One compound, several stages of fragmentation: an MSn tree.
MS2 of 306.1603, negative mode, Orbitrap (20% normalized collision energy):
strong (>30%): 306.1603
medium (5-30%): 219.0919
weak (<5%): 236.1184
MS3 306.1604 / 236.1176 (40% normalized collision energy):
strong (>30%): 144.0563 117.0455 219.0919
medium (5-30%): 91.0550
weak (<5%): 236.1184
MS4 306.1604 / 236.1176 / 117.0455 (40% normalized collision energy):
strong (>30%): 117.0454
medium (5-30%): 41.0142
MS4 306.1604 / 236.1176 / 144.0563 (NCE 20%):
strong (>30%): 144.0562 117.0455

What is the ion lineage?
C19H20N3O-, minus C4H6O gives C15H14N3-, minus C8H9N gives C7H5N2-
C19H20N3O-, minus C4H6O gives C15H14N3-, minus C7H8 gives C8H6N3-
ADDUCT	[M-H]-
FORMULA	C19H21N3O
SMILES	C(c1ccccc1)C(NC(=O)C(C)C)c1nc2ccccc2[nH]1
